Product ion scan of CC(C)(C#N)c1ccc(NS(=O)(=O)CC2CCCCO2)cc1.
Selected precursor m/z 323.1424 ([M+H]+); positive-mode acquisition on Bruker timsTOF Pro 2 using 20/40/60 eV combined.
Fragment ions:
79.054:29 81.070:100 132.079:43 133.088:22 134.097:37 145.076:91 160.100:46 163.043:48 192.035:24 207.059:30 296.132:78 323.142:30
Ion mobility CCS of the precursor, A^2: 180.2
